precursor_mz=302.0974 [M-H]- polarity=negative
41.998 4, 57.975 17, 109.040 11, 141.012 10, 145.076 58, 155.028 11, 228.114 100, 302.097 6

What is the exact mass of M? 303.1041. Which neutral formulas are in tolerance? C15H17N3O2S (+1.7 ppm), C13H19FNO4P (+3.6 ppm), C12H15F6NO (-3.7 ppm), C20H14FNO (-4.2 ppm); 21 CHNOPSFCl formulas within 5 ppm. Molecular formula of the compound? C15H17N3O2S. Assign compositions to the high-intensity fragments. 145.076 C9H9N2-, 109.040 C5H5N2O-, 41.998 CNO-. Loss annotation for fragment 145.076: C6H7NO2S. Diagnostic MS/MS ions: 41.998 = cyanate. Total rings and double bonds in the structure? 9. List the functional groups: amide, thiophene. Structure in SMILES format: O=C(NC1CCC(Oc2cnccn2)CC1)c1cccs1. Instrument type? Orbitrap ID-X. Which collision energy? stepped or merged NCE 20/30/60.
